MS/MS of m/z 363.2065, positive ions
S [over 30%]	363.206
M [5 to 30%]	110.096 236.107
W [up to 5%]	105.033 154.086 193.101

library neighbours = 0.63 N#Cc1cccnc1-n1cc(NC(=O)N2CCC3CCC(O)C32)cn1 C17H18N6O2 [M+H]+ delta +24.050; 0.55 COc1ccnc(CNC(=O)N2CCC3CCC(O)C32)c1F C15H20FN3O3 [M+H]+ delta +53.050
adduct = [M+H]+
candidate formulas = C23H26N2O2 (-0.6 ppm), C15H30N4O4S (+1.2 ppm), C17H31ClF4O (-2.0 ppm), C12H29ClF2N6O2 (-4.5 ppm); 21 CHNOPSFCl formulas within 5 ppm
formula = C23H26N2O2
fragments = 236.107 C16H14NO+; 193.101 C15H13+; 110.096 C7H12N+
class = Tetrahydroisoquinolines / 1-phenyltetrahydroisoquinolines
smiles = O=C(OC1CN2CCC1CC2)N1CCc2ccccc2C1c1ccccc1
name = Solifenacin
instrument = Orbitrap ID-X
collision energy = 20% (normalized)
